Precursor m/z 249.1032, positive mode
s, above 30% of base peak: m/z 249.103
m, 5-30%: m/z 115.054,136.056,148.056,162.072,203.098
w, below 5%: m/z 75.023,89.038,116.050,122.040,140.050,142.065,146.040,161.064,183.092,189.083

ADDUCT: [M+H]+
NEUTRAL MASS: 248.0961
FORMULA: C13H13FN2O2
FRAGMENTS: 203.098 C12H12FN2+
RDBE: 8
GROUPS: carboxylic acid, benzene ring, pyrazole, aryl fluoride
SMILES: Cc1nn(-c2ccccc2F)c(C)c1CC(=O)O
INSTRUMENT: Orbitrap ID-X, MSn scans merged into one pseudo-MS2
COLLISION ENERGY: stepped or merged NCE 20/40/45/60
